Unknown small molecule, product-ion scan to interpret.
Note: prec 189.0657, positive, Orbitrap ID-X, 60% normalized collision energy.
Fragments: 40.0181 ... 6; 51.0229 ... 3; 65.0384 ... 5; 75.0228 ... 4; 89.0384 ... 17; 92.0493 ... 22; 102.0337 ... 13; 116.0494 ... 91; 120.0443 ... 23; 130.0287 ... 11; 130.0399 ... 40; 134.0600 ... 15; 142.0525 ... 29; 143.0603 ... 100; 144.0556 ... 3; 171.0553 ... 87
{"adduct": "[M+H]+", "precursor_ion": "C10H9N2O2+", "neutral_losses": "H2O (water) to 171.0553; CH2O2 (formic acid (or H2O + CO)) to 143.0603", "formula": "C10H8N2O2", "rdbe": "8", "groups": "carboxylic acid, benzene ring, imidazole", "smiles": "O=C(O)c1ccccc1-c1ncc[nH]1", "name": "2-(1H-imidazol-2-yl)benzoic acid"}
